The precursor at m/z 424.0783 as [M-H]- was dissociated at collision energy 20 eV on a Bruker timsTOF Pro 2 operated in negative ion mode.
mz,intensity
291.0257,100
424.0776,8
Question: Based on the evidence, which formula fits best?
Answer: C20H20BrN5O
Question: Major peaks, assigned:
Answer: 291.0257 C12H12BrN4-
Question: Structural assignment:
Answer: c1cccc(C)c1NC(=O)N1CCn2c(Cc3cccc(Br)c3)nnc2C1
